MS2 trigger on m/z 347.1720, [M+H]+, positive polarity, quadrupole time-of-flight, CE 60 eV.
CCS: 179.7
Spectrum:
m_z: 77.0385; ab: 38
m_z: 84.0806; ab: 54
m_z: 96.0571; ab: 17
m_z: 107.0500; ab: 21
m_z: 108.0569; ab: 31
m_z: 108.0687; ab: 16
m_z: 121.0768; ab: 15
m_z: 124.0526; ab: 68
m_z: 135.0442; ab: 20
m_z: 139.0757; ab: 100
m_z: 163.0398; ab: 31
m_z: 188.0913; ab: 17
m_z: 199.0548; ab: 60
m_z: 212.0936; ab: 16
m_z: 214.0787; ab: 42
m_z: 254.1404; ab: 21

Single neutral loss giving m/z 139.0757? C9H12N4O2. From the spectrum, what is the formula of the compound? C17H22N4O4. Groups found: carboxylic acid, methoxy, tertiary amine, benzene ring, piperidine. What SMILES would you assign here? COc1cc(OC)cc(C(C(=O)O)N2CCCC(n3ccnn3)C2)c1.
